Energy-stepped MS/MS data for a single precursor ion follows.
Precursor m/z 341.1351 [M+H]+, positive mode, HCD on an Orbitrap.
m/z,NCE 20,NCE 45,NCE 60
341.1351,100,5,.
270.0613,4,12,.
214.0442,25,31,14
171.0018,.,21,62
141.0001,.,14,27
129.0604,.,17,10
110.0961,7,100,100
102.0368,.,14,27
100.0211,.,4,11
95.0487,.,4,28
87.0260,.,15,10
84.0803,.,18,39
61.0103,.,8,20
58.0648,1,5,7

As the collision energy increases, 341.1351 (C16H25N2O2S2+) gives way to 110.0961 (C7H12N+) as the dominant ion.
- Major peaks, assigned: 270.0613 C12H16NO2S2+, 141.0001 C6H5O2S+, 129.0604 C6H11NS+, 110.0961 C7H12N+, 102.0368 C4H8NS+, 100.0211 C4H6NS+, 87.0260 C4H7S+, 84.0803 C5H10N+
- Determine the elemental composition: C16H24N2O2S2
- Tentative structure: O=S(=O)(c1ccccc1)N1CCCSCC1CN1CCCC1
